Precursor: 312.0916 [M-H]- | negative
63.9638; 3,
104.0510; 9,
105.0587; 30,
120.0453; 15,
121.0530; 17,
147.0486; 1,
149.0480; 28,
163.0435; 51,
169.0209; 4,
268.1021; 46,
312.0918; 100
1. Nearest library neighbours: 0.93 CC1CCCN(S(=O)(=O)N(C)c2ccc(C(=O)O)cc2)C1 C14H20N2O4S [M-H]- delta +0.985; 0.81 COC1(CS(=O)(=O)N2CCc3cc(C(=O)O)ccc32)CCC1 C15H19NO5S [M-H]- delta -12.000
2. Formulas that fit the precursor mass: C14H19NO5S (+1.5 ppm), C16H21Cl2NO (-3.7 ppm), C15H20FNOS2 (+5.9 ppm); 45 CHNOPSFCl formulas within 10 ppm
3. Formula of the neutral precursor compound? C14H19NO5S
4. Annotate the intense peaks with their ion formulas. 268.1021 C13H18NO3S-, 169.0209 C7H7NO2S-, 163.0435 C6H11O3S-, 149.0480 C8H7NO2-, 121.0530 C7H7NO-, 120.0453 C7H6NO-, 105.0587 C7H7N-, 104.0510 C7H6N-
5. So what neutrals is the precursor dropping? CO2 (carbon dioxide) to 268.1021
6. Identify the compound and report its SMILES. CN(c1ccc(C(=O)O)cc1)S(=O)(=O)CC1CCCCO1
7. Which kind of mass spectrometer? Bruker timsTOF Pro 2
8. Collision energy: 20/40/60 eV combined
9. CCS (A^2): 175.6
